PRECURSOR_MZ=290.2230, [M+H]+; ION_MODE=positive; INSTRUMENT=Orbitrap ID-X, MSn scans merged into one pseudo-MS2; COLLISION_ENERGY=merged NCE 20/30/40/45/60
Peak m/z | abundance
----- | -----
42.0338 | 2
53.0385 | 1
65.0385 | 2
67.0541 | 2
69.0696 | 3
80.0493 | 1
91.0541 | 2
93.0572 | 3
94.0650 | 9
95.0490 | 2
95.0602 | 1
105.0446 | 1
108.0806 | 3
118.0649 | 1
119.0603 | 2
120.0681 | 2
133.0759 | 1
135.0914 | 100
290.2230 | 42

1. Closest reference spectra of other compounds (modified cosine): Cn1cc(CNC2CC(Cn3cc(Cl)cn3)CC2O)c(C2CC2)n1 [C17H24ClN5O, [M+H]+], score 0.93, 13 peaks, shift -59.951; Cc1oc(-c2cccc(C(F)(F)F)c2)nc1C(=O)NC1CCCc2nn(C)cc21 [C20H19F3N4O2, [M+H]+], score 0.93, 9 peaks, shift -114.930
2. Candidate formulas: C17H27N3O (+1.1 ppm), C14H28FN3O2 (-2.9 ppm), C15H32NO2P (-4.6 ppm)
3. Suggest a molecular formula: C17H27N3O
4. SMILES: Cn1ncc2c1CCCC2NC(=O)C1CCCC(C)(C)C1
